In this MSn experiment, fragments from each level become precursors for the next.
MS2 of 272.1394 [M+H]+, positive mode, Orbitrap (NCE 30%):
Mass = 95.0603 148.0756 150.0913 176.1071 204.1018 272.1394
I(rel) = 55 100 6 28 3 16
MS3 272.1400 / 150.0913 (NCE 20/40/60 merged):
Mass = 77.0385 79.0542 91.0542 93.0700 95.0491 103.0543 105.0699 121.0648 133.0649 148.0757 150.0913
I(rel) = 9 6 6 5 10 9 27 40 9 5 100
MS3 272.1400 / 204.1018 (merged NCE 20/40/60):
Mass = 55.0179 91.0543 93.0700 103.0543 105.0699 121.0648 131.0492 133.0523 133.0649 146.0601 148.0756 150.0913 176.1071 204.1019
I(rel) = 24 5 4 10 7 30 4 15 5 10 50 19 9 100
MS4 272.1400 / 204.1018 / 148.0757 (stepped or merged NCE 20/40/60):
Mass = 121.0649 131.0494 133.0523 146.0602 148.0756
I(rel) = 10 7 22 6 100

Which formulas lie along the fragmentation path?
C15H18N3O2+, minus C6H6N2O gives C9H12NO+
C15H18N3O2+, minus C3H4N2 gives C12H14NO2+, minus C3H4O gives C9H10NO+
FORMULA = C15H17N3O2
SMILES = CC(C(=O)N1CCc2ccc(O)cc2C1)n1cccn1
